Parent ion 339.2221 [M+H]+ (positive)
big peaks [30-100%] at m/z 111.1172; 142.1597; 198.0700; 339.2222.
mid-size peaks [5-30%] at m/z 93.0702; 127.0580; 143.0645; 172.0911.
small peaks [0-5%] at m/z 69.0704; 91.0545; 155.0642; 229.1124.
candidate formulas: C14H31FN4O2S (-1.0 ppm), C17H30N4OS (+2.3 ppm), C17H27FN4O2 (+8.9 ppm); 22 CHNOPSFCl formulas within 10 ppm
formula: C17H30N4OS
fragments: 229.1124 C9H17N4OS+; 198.0700 C8H12N3OS+; 172.0911 C7H14N3S+; 155.0642 C7H11N2S+; 143.0645 C6H11N2S+; 142.1597 C9H20N+; 111.1172 C8H15+; 93.0702 C7H9+
smiles: CC(C1CCCCC1)N(C)C(=O)NCc1nnc(C(C)(C)C)s1
instrument: Bruker timsTOF Pro 2
collision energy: stepped 20/40/60 eV
ccs: 191.0
